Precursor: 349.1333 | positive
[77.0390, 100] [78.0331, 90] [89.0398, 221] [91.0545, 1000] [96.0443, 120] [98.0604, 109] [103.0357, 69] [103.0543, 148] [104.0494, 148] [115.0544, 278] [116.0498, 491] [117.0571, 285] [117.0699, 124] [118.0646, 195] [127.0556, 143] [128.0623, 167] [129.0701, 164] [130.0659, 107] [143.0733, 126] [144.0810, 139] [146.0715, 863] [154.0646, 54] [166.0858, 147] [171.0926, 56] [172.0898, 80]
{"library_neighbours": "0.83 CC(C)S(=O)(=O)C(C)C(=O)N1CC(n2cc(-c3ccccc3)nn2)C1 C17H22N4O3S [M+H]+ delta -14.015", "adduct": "[M+H]+", "formula": "C16H20N4O3S", "fragments": "171.0926 C11H11N2+; 146.0715 C8H8N3+; 98.0604 C5H8NO+; 96.0443 C5H6NO+; 78.0331 C5H4N+; 77.0390 C6H5+", "diagnostic_ions": "77.0390 = phenyl", "smiles": "c1cccc(-c2cn(C3CN(C(=O)CS(=O)(=O)C(C)C)C3)nn2)c1", "instrument": "Bruker timsTOF Pro 2", "collision_energy": "60 eV", "ccs": "180.7"}
